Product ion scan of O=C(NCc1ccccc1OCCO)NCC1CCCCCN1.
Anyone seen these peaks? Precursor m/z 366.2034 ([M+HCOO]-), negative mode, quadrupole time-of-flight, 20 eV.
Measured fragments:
276.171 100
320.200 36
283.074 12
122.061 12
366.201 10
239.087 5
148.038 2
Ion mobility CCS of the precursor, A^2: 189.5
